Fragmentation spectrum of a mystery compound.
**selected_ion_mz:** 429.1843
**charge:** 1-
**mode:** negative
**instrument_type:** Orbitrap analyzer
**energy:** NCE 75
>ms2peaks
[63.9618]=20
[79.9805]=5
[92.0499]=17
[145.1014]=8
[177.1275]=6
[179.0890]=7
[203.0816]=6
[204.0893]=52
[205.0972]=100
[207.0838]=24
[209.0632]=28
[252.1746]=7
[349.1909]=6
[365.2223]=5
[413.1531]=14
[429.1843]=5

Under [M-H]-, neutral M equals 429.1843 + 1.0073 = 430.1916 Da.
Q: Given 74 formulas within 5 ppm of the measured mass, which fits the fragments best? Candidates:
C17H31N6O3PS 0.0 ppm, 92%
C18H31ClN6O2S -0.5 ppm, 92%
C16H27FN8O3S +1.1 ppm, 94%
C23H30N2O4S -2.4 ppm, 96%
C23H30N2O4S is favoured by the fragmentation data (-2.4 ppm; RDBE 10).
My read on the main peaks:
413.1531 C22H25N2O4S-, loss of CH4
209.0632 C11H13O2S-, loss of C12H16N2O2
207.0838 C12H15OS-, loss of C11H14N2O3
205.0972 C11H13N2O2-, loss of C12H16O2S
204.0893 C11H12N2O2-, loss of C12H17O2S
179.0890 C11H15S-, loss of C12H14N2O4
145.1014 C11H13-, loss of C12H16N2O4S
92.0499 C6H6N-, loss of C17H23NO4S
63.9618 O2S-, loss of C23H29N2O2
So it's Cc1cc(C(C)(C)C)cc(S(=O)(=O)Nc2ccc(C(=O)N3CCOCC3)cc2)c1C, which fits C23H30N2O4S.
